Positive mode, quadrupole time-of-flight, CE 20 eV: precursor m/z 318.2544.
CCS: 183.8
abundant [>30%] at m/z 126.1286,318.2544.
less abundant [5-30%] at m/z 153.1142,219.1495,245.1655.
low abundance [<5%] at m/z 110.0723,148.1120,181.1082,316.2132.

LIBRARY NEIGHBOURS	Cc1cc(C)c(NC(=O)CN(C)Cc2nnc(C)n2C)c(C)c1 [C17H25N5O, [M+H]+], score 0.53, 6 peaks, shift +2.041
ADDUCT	[M+H]+
CANDIDATE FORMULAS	C19H31N3O (+1.3 ppm), C16H32FN3O2 (-2.3 ppm), C12H28FN9 (+6.2 ppm); 6 CHNOPSFCl formulas within 10 ppm
FORMULA	C19H31N3O
NAME	N,N-diethyl-4-{[(1-ethylpiperidin-4-yl)methyl]amino}benzamide
SMILES	c1cc(NCC2CCN(CC)CC2)ccc1C(=O)N(CC)CC
